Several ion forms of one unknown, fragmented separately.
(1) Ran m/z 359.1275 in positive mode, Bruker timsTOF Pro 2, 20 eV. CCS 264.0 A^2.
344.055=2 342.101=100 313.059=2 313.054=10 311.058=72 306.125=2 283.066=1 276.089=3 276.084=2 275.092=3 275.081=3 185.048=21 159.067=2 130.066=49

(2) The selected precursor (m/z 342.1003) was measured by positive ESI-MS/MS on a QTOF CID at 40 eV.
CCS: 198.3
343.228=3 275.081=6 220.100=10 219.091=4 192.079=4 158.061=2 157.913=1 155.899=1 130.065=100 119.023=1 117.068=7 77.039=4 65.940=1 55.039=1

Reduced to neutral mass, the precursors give 341.0937 from 359.1275 as [M+NH4]+; 341.0930 from 342.1003 as [M+H]+.
Which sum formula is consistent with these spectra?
C18H16ClN3O2
Product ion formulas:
from the [M+H]+ precursor, 275.081 C17H11N2O2+, 219.091 C15H11N2+, 130.065 C9H8N+, 77.039 C6H5+
2D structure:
c1(CC(=O)Nc2cc(C(=O)NC)ccc2Cl)c[nH]c2ccccc12
